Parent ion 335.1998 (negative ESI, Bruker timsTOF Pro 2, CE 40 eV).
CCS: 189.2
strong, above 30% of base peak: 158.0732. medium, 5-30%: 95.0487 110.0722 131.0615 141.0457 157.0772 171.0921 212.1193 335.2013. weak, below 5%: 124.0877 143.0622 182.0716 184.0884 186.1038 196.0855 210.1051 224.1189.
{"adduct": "[M-H]-", "candidate_formulas": "C19H24N6 (+2.5 ppm), C18H29ClN4 (-3.0 ppm), C11H28N8O2S (+4.4 ppm), C14H30FN4O2P (-5.8 ppm), C18H31F3S (-8.3 ppm); 25 CHNOPSFCl formulas within 10 ppm", "formula": "C19H24N6", "fragments": "212.1193 C13H14N3-; 171.0921 C11H11N2-; 158.0732 C9H8N3-; 157.0772 C10H9N2-; 141.0457 C9H5N2-; 131.0615 C8H7N2-; 110.0722 C5H8N3-; 95.0487 C4H5N3-", "rdbe": "11", "smiles": "Cc1cc(N2CCCC(Nc3ncnc4c(C)cccc34)C2)n(C)n1", "name": "N-[1-(1,3-dimethyl-1H-pyrazol-5-yl)piperidin-3-yl]-8-methylquinazolin-4-amine"}
